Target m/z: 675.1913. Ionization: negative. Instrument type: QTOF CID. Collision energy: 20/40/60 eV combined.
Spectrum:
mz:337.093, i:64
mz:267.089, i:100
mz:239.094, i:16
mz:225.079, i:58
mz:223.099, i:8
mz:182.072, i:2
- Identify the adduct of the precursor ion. [2M-H]-
- Which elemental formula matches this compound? C15H13F3N4O2
- Proposed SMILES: Cc1ccccc1-n1ncc2c(=O)n(CC(O)C(F)(F)F)cnc21
